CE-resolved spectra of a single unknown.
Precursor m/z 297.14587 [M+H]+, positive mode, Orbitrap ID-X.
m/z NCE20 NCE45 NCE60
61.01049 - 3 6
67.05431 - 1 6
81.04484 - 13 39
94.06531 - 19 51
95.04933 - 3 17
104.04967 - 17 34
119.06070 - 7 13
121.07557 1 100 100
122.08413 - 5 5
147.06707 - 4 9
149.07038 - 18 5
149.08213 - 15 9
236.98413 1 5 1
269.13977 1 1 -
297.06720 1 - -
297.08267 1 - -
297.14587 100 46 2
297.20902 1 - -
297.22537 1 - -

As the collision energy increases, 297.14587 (C15H17N6O+) gives way to 121.07557 (C7H9N2+) as the dominant ion.
Q: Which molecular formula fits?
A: C15H16N6O
Q: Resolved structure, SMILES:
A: Cc1[nH]nc2ncc(NC(=O)C3CCn4cncc4C3)cc12
